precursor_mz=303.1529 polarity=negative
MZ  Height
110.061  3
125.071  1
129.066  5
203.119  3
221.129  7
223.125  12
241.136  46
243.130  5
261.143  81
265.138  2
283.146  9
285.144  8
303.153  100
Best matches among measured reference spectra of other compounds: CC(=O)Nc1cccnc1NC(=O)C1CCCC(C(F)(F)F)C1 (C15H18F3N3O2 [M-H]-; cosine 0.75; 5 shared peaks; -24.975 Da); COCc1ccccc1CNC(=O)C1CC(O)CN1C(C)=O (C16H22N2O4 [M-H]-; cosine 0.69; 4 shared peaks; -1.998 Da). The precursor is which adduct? [M-H]-. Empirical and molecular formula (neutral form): C14H22F2N2O3. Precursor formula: C14H21F2N2O3-. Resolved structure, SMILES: CC(=O)N1CC(O)CC1C(=O)NCC1CCC(F)(F)CC1. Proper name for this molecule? (2R,4R)-1-acetyl-N-[(4,4-difluorocyclohexyl)methyl]-4-hydroxypyrrolidine-2-carboxamide. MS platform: Bruker timsTOF Pro 2. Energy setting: stepped 20/40/60 eV. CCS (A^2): 170.5.
